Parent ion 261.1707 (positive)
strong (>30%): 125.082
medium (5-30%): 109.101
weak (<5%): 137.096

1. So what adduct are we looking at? [M+H]+
2. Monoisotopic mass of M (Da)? 260.1637
3. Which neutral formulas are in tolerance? C14H28S2 (+0.7 ppm), C14H20N4O (-1.1 ppm), C9H20F4N4 (+3.9 ppm), C13H24O5 (+4.0 ppm), C7H17FN10 (+4.8 ppm)
4. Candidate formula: C14H20N4O
5. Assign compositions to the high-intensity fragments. 137.096 C9H13O+, 125.082 C5H9N4+, 109.101 C8H13+
6. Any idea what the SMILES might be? O=C(CC1CC2CCC1C2)N1CCCc2n[nH]nc21
7. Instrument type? Orbitrap ID-X
8. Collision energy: 20% (normalized)
